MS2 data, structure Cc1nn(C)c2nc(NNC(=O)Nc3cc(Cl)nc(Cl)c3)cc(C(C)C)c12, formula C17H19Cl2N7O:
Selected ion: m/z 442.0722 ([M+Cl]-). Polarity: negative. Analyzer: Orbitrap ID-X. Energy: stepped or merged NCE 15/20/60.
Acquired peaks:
41.998:4 89.014:11 159.067:2 160.967:34 218.140:30 244.119:51 406.094:100
